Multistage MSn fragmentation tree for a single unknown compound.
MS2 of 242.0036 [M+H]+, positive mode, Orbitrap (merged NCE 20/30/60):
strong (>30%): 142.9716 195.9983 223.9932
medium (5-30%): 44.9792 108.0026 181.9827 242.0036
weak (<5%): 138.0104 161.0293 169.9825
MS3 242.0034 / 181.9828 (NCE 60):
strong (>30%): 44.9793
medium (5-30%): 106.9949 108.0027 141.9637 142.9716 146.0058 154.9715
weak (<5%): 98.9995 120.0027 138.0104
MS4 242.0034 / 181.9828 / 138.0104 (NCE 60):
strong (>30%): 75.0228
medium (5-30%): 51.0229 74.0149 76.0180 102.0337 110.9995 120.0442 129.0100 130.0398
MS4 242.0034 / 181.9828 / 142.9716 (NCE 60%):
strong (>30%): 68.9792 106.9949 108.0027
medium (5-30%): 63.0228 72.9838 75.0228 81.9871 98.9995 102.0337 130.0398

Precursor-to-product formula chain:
C10H9ClNO2S+, minus C2H4O2 gives C8H5ClNS+, minus CS gives C7H5ClN+
C10H9ClNO2S+, minus C2H4O2 gives C8H5ClNS+, minus C2HN gives C6H4ClS+
FORMULA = C10H8ClNO2S
SMILES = O=C(O)CCc1nc2cc(Cl)ccc2s1
